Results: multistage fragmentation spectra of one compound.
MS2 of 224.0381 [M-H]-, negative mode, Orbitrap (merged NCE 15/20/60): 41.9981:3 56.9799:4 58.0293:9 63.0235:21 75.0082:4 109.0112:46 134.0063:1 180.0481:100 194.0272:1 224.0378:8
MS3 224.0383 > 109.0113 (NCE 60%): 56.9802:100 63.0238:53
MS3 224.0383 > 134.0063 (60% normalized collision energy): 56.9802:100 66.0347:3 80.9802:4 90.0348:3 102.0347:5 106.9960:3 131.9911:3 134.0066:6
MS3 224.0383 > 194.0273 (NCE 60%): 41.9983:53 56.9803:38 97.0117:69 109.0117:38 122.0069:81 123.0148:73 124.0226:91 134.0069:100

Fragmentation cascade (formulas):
C10H10NO3S- -(C4H5NO3)-> C6H5S-
C10H10NO3S- -(C3H6O3)-> C7H4NS-
C10H10NO3S- -(CH2O)-> C9H8NO2S-
Give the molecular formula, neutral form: C10H11NO3S
Elucidated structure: CC(=O)N1CCc2sc(C(=O)O)cc2C1
